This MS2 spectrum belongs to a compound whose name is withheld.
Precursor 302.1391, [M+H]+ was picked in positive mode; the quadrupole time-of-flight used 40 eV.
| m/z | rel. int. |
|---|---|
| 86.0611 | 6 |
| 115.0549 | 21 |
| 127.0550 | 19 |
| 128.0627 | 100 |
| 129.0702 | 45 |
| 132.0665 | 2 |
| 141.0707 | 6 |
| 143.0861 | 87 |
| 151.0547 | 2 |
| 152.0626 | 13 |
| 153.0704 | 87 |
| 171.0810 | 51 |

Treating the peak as [M+H]+ leaves a neutral of 302.1391 - 1.0073 = 301.1318 Da.
formula_candidates=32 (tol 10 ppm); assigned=C17H19NO4; error=+1.4 ppm; rdbe=9
With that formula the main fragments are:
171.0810 C12H11O+, loss of C5H9NO3
153.0704 C12H9+, loss of C5H11NO4
143.0861 C11H11+, loss of C6H9NO4
129.0702 C10H9+, loss of C7H11NO4
128.0627 C10H8+, loss of C7H12NO4
127.0550 C10H7+, loss of C7H13NO4
115.0549 C9H7+, loss of C8H13NO4
Suggested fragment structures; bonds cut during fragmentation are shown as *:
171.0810 *C(=O)C1CC12CCc1ccccc12
143.0861 *C1CC12CCc1ccccc12
129.0702 *CC1(*)CCc2ccccc21
128.0627 *CC1(*)CCc2ccccc21
Record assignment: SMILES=O=C(O)C1COCCN1C(=O)C1CC12CCc1ccccc12; formula=C17H19NO4
